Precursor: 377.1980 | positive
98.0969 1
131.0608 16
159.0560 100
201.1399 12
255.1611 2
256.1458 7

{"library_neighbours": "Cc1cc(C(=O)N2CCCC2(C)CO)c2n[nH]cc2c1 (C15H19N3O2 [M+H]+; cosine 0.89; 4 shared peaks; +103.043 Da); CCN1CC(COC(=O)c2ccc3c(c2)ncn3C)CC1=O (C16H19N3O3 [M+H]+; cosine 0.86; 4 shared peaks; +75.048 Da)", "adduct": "[M+H]+", "formula": "C22H24N4O2", "fragments": "256.1458 C15H18N3O+, 201.1399 C13H17N2+, 159.0560 C9H7N2O+, 131.0608 C8H7N2+", "smiles": "Cn1cnc2cc(C(=O)N3CCCCC3CNC(=O)c3ccccc3)ccc21", "instrument": "Bruker timsTOF Pro 2", "collision_energy": "40 eV", "ccs": "194.7"}
